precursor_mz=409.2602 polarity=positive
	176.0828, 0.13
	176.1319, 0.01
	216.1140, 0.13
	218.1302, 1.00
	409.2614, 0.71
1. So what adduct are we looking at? [M+H]+
2. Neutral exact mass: 408.2525
3. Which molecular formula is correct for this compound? C24H32N4O2
4. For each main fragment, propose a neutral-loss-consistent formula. 218.1302 C12H16N3O+; 216.1140 C12H14N3O+; 176.0828 C9H10N3O+
5. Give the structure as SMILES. Cc1cc(CNC(=O)N2CCOC(CCc3ccccc3)C2)cc(N2CCCC2)n1
6. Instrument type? Bruker timsTOF Pro 2
7. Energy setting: 20/40/60 eV combined
8. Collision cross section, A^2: 202.4
